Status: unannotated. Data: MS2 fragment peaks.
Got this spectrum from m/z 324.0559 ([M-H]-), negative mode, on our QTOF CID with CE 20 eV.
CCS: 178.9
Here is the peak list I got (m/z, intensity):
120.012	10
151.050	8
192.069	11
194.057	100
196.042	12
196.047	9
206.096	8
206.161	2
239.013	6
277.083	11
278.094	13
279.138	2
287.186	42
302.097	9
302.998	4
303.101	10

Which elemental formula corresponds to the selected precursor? C14H12ClFN3O3-. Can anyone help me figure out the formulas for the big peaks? 194.057 C8H8N3O3-, 151.050 C7H7N2O2-. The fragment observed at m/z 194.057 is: C8H8N3O3-. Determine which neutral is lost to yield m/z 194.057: C6H4ClF. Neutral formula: C14H13ClFN3O3. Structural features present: amide, benzene ring, pyrazole, aryl fluoride, aryl chloride. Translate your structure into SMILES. c1cc(F)c(Cl)c(C(=O)NC2COCC2Oc2cn[nH]c2)c1. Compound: 2-chloro-3-fluoro-N-[(3S,4S)-4-(1H-pyrazol-4-yloxy)oxolan-3-yl]benzamide.
